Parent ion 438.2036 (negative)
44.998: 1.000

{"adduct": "[M+HCOO]-", "formula": "C23H27N3O3", "smiles": "COc1ccccc1Oc1ccc(CNC2CC(Cn3ccnc3)CC2O)cc1", "instrument": "Orbitrap ID-X", "collision_energy": "NCE 15"}
